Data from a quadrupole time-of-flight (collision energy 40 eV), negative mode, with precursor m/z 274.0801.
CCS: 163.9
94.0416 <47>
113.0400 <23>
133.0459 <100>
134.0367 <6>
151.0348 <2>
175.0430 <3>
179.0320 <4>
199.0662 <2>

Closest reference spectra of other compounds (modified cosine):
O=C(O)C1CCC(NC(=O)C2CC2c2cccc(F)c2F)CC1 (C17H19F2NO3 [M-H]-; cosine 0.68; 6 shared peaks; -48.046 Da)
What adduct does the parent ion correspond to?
[M-H]-
How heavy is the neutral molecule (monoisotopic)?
275.0870
Predicted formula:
C14H11F2N3O
Main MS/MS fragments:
179.0320 C10H5F2O-, 134.0367 C6H4N3O-, 133.0459 C9H6F-, 113.0400 C9H5-, 94.0416 C4H4N3-
What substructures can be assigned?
amide, benzene ring, aryl fluoride
Give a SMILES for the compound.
O=C(Nc1cnccn1)C1CC1c1ccc(F)cc1F
